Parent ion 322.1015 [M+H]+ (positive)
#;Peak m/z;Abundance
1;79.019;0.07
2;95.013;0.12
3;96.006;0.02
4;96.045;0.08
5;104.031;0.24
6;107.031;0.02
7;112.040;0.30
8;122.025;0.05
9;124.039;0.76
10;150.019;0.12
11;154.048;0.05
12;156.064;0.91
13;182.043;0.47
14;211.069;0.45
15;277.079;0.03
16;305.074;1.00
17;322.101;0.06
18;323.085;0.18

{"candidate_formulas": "C12H14F3N3O4 (+1.8 ppm), C16H17FNO3P (+3.8 ppm), C14H15N3O6 (-5.8 ppm), C20H13F2NO (-7.2 ppm); 61 CHNOPSFCl formulas within 10 ppm", "formula": "C12H14F3N3O4", "precursor_ion": "C12H15F3N3O4+", "fragments": "305.074 C12H12F3N2O4+, 156.064 C5H9F3NO+, 124.039 C6H6NO2+", "groups": "amide; methoxy; urea; furan; trifluoromethyl", "smiles": "COC1(C(F)(F)F)CN(C(=O)NCc2ccc(C(N)=O)o2)C1", "instrument": "Bruker timsTOF Pro 2", "collision_energy": "20/40/60 eV combined", "ccs": "168.1"}
